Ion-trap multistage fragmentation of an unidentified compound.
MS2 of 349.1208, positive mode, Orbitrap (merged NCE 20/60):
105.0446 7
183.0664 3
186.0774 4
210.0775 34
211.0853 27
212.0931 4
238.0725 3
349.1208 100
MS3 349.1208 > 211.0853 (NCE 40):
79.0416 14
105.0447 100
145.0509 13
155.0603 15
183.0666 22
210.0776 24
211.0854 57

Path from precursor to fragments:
C18H14FN6O+ -(C7H5FNO)-> C11H9N5+
Adduct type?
[M+H]+
Elemental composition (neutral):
C18H13FN6O
Give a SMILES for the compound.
Cc1c(C(=O)Nc2ccc(F)cc2)cnc2nc(-c3cccnc3)nn12
